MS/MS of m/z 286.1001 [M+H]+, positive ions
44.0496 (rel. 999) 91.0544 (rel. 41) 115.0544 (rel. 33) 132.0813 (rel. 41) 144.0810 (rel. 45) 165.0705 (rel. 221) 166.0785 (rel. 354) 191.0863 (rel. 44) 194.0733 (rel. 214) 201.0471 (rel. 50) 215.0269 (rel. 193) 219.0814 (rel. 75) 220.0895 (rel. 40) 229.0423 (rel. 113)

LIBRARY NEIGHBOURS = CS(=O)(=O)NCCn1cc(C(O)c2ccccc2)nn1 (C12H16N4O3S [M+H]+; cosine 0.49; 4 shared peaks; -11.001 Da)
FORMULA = C17H16ClNO
PRECURSOR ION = C17H17ClNO+
FRAGMENTS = 229.0423 C14H10ClO+, 219.0814 C16H11O+, 215.0269 C13H8ClO+, 201.0471 C13H10Cl+, 194.0733 C11H13ClN+, 166.0785 C13H10+, 165.0705 C13H9+, 44.0496 C2H6N+
DIAGNOSTIC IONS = 91.0544 = benzyl/tropylium
CLASS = Benzoxepines / Dibenzoxepines
SMILES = CN1CC2c3ccccc3Oc3ccc(Cl)cc3C2C1
NAME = Asenapine
INSTRUMENT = Orbitrap ID-X
COLLISION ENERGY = NCE 60
